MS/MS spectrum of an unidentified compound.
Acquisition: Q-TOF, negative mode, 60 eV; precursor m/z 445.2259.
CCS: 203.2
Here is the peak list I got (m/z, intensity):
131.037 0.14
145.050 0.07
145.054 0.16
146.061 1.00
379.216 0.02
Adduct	[M+HCOO]-
Neutral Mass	400.2275
Precursor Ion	C23H30FN4O4-
Fragments	146.061 C9H8NO-
Formula	C22H29FN4O2
Rdbe	10
Groups	amide, lactam, benzene ring, pyrazole, aryl fluoride
Smiles	CC(C(=O)NCC1CC(=O)N(C(C)(C)C)C1c1cnn(C)c1)c1ccccc1F
